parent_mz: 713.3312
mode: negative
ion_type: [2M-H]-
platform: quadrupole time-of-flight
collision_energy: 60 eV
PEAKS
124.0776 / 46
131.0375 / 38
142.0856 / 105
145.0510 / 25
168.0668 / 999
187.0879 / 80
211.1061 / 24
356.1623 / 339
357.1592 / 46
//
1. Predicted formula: C19H23N3O4
2. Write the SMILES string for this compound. N#Cc1cccc(C2CN(C(=O)NC3CCC(C(=O)O)CC3)CCO2)c1
